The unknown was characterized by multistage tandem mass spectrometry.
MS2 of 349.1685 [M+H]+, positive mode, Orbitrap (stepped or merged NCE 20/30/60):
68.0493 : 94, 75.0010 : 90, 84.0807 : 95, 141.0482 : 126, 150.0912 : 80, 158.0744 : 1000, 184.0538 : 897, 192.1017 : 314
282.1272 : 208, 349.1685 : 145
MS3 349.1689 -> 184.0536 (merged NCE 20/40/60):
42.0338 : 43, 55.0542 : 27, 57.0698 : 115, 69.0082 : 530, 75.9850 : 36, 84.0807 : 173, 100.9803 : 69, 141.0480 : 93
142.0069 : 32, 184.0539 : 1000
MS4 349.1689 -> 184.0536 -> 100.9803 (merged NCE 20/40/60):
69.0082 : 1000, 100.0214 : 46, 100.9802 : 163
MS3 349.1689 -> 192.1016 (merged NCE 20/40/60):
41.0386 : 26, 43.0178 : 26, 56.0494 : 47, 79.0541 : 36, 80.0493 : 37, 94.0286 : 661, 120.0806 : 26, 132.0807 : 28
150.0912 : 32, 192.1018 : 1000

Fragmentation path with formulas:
C17H25N4O2S+ -(C10H15NO)-> C7H10N3OS+
C17H25N4O2S+ -(C6H11N3S)-> C11H14NO2+
Q: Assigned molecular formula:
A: C17H24N4O2S
Q: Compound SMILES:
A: CC(C)Cc1nnc(NC(=O)CC2(n3cccc3)CCOCC2)s1
Q: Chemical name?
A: EiM08-38804
